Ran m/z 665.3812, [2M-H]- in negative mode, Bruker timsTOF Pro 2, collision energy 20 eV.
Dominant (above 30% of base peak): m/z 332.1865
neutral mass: 333.1940
formula: C19H27NO4
fragments: 332.1865 C19H26NO4-
